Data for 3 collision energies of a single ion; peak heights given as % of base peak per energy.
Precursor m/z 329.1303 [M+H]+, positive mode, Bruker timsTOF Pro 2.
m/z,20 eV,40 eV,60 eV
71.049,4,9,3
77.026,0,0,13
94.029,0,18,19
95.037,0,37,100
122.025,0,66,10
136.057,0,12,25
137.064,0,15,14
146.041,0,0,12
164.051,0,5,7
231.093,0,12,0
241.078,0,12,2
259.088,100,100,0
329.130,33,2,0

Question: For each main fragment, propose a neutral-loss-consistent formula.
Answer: 259.088 C14H12FN2O2+, 241.078 C14H10FN2O+, 231.093 C13H12FN2O+, 146.041 C9H5FN+, 137.064 C8H8FN+, 136.057 C8H7FN+, 94.029 C5H4NO+, 77.026 C5H3N+
Question: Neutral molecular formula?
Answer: C18H17FN2O3
Question: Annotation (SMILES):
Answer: O=C(c1ccnc(OC2CCOC2)c1)N1CCc2c(F)cccc21
Question: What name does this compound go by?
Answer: 4-fluoro-1-[2-(oxolan-3-yloxy)pyridine-4-carbonyl]-2,3-dihydro-1H-indole
